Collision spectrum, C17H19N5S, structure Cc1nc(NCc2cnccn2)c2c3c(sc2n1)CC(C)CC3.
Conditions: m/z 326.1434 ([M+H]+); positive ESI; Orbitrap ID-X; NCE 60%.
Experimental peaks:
(93.0445,0.14) <C5H5N2+>, (111.0551,0.33), (150.0245,1.00) <C7H6N2S+>, (191.0511,0.25) <C9H9N3S+>, (192.0715,0.20) <C10H12N2S+>, (204.0590,0.14) <C10H10N3S+>
(217.0795,0.35) <C12H13N2S+>, (218.0748,0.81) <C11H12N3S+>, (219.0952,0.43) <C12H15N2S+>, (232.0905,0.24) <C12H14N3S+>, (233.0983,0.24) <C12H15N3S+>, (243.0700,0.42)
(246.1060,0.18) <C13H16N3S+>, (284.0968,0.29) <C14H14N5S+>, (309.1171,0.15) <C17H17N4S+>, (326.1436,0.71) <C17H20N5S+>
